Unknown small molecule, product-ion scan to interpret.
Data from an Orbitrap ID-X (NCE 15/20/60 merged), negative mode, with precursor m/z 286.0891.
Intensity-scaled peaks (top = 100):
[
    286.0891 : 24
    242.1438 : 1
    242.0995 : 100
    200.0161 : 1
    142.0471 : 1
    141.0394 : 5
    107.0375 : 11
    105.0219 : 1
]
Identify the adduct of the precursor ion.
[M-H]-
What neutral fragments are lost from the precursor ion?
CO2 (carbon dioxide) to 242.0995
Assigned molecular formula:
C13H15F2NO4
Molecular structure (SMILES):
CC(C)(C)OC(=O)Nc1ccc(C(F)(F)C(=O)O)cc1
